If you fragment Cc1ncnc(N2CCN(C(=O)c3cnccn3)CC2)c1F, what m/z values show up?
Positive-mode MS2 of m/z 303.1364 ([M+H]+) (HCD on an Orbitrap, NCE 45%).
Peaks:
No. | m/z | rel_int | Ion
1 | 97.039 | 53.7 | 
2 | 98.060 | 4.6 | C5H8NO+
3 | 106.040 | 5.7 | C5H4N3+
4 | 125.034 | 37.6 | 
5 | 127.067 | 8.2 | 
6 | 138.091 | 9.4 | 
7 | 146.071 | 9.2 | C8H8N3+
8 | 150.066 | 51.1 | C7H8N3O+
9 | 154.077 | 80.7 | C7H9FN3+
10 | 176.082 | 100.0 | C9H10N3O+
11 | 192.059 | 4.1 | 
12 | 195.065 | 47.3 | 
13 | 260.094 | 4.9 | C12H11FN5O+
14 | 303.135 | 23.4 | C14H16FN6O+
